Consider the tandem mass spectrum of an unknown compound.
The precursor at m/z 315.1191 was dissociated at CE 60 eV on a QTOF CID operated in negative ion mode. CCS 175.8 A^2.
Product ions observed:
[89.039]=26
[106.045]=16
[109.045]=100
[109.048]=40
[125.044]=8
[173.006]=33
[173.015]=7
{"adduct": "[M-H]-", "formula": "C14H21FN2O3S", "smiles": "Cc1ccc(S(=O)(=O)NCC(C)N2CCOCC2)cc1F"}
